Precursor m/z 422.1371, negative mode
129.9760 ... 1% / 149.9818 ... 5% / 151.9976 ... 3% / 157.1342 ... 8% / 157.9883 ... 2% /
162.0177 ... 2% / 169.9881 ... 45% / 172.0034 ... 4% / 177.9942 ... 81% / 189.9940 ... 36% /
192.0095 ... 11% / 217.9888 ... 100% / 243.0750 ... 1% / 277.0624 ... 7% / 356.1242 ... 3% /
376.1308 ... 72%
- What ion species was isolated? [M+HCOO]-
- Formula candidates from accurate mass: C16H22F3N3O2S (+1.1 ppm), C19H24FN3S2 (-1.8 ppm), C14H27F3NO3PS (-3.3 ppm), C21H19F4NO (-3.7 ppm), C12H18F3N9S (+8.2 ppm); 106 CHNOPSFCl formulas within 10 ppm
- Molecular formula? C16H22F3N3O2S
- RDBE: 6
- Molecular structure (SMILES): CCN(CC(=O)NC(C)(C)C)C(=O)CSc1ccc(C(F)(F)F)cn1
- Instrument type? Bruker timsTOF Pro 2
- Collision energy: stepped 20/40/60 eV
- CCS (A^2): 195.0
